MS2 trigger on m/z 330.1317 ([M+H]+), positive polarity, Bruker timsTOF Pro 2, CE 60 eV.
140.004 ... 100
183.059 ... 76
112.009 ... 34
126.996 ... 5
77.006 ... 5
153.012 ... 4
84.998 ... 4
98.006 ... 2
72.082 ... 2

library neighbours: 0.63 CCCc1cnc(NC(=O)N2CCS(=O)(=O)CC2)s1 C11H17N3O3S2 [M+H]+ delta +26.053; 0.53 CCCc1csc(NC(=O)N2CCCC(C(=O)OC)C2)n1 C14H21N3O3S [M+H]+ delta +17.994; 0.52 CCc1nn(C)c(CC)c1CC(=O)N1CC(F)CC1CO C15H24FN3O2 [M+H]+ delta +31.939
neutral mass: 329.1232
formula: C14H23N3O2S2
fragments: 183.059 C8H11N2OS+, 140.004 C5H4N2OS+, 112.009 C4H4N2S+
name: 2,2-dimethyl-N-[5-(2-methylpropyl)-1,3-thiazol-2-yl]-1-oxo-1lambda4-thiomorpholine-4-carboxamide
smiles: CC(C)Cc1cnc(NC(=O)N2CCS(=O)C(C)(C)C2)s1
